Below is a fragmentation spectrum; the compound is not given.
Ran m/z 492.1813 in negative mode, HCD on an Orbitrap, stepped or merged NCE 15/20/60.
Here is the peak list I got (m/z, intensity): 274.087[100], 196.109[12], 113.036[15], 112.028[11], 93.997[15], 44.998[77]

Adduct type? [M+HCOO]-
So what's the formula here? C22H29N3O5S
Identify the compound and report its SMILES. C(=O)(c1ccc(-c2ccc(CC)cc2)o1)N(CC(=O)NC)CC1CCN(S(C)(=O)=O)C1
